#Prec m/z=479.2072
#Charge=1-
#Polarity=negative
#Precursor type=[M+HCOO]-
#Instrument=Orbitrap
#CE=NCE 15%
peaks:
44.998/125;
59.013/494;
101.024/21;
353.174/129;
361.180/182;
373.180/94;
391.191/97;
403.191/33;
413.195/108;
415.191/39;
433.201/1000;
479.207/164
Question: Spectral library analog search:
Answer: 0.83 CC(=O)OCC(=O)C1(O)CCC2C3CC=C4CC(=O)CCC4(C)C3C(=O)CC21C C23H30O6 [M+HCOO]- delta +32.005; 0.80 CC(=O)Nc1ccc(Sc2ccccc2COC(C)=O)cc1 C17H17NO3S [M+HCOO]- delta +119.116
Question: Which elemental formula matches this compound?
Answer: C24H31FO6
Question: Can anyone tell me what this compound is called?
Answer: Dexamethasone acetate
Question: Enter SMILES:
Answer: CC(=O)OCC(=O)C1(O)C(C)CC2C3CCC4=CC(=O)C=CC4(C)C3(F)C(O)CC21C
